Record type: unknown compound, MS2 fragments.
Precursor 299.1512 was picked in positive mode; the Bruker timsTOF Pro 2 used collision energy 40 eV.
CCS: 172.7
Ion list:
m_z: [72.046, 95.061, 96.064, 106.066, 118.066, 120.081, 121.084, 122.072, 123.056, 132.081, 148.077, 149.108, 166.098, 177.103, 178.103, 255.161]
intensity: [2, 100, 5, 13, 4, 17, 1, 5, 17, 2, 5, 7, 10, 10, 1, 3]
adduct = [M+H]+
formula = C16H18N4O2
smiles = Cc1cc(CC(=O)N2CCN(c3ccccc3)C(=O)C2)n[nH]1
